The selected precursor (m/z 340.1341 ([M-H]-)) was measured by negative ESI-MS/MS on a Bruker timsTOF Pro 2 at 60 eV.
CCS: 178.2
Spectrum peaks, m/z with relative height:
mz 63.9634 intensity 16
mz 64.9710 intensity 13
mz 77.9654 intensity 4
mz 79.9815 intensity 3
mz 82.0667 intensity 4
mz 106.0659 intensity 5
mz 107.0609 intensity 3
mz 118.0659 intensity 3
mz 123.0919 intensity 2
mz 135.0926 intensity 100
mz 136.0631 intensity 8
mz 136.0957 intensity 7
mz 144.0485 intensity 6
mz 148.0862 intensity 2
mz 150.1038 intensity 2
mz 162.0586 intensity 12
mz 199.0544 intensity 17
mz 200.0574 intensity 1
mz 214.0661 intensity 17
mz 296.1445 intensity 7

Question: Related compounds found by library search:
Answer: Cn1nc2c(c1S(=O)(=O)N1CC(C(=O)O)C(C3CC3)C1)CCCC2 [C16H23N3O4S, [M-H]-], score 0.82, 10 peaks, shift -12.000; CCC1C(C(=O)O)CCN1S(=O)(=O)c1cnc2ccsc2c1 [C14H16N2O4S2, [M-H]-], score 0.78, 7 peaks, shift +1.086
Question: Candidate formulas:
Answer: C15H20F5NO2 (-0.1 ppm), C15H23N3O4S (+1.3 ppm), C8H20F5N7S (-2.1 ppm), C14H26F2NO2PS (+7.0 ppm); 53 CHNOPSFCl formulas within 10 ppm
Question: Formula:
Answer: C15H23N3O4S
Question: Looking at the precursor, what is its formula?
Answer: C15H22N3O4S-
Question: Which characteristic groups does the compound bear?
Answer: carboxylic acid; sulfonamide; piperidine; pyrazole
Question: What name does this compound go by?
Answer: 2-{1-[(2-methyl-4,5,6,7-tetrahydro-2H-indazol-3-yl)sulfonyl]piperidin-2-yl}acetic acid
Question: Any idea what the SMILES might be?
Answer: Cn1nc2c(c1S(=O)(=O)N1CCCCC1CC(=O)O)CCCC2
